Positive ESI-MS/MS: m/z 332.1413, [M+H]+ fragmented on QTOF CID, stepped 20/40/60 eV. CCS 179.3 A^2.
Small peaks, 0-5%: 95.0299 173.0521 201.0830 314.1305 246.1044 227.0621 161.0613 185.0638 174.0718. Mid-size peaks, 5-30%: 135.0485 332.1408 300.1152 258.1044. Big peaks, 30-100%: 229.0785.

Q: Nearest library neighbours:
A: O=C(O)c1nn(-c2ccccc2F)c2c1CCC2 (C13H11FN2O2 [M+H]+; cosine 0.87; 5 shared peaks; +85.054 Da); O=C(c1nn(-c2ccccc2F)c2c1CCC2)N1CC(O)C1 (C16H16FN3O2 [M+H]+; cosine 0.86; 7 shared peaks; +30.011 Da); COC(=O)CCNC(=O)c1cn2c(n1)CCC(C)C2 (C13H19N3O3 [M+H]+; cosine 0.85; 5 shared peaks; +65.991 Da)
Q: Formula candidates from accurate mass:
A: C11H24Cl2FN5O (-0.5 ppm), C17H18FN3O3 (+2.4 ppm), C8H23FN7O2PS (-4.6 ppm), C13H22F4NO2P (+4.8 ppm), C14H19F6NO (-9.2 ppm); 56 CHNOPSFCl formulas within 10 ppm
Q: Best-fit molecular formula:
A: C17H18FN3O3
Q: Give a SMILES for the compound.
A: COC(=O)CCNC(=O)c1nn(-c2ccc(F)cc2)c2c1CCC2
